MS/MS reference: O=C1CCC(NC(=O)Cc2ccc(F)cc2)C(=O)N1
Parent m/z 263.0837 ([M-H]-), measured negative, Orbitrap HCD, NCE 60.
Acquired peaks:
strong (>30%): 127.052 [C5H7N2O2-] 135.025 [C8H4FO-] 41.998 [CNO-] 109.041 [C5H5N2O-]
medium (5-30%): 82.030 [C4H4NO-] 67.030 [C3H3N2-]
weak (<5%): 71.025 [C2H3N2O-] 84.045 [C4H6NO-]
